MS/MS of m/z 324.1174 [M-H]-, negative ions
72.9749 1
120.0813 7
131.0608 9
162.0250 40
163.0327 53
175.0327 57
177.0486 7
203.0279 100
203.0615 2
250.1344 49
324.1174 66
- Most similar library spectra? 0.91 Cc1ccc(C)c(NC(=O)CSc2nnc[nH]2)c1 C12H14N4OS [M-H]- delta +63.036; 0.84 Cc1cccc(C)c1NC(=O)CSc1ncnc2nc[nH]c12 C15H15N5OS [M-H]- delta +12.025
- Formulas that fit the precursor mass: C8H17F2N9OS (+0.6 ppm), C18H19N3OS (-0.6 ppm), C13H14F3N7 (-4.9 ppm); 22 CHNOPSFCl formulas within 5 ppm
- Neutral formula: C18H19N3OS
- Translate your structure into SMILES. Cc1ccc2nc(SCC(=O)Nc3ccc(C)c(C)c3)[nH]c2c1
- Name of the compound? N-(3,4-dimethylphenyl)-2-[(5-methyl-1H-benzimidazol-2-yl)sulfanyl]acetamide
- MS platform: Orbitrap ID-X
- Which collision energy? merged NCE 20/30/60
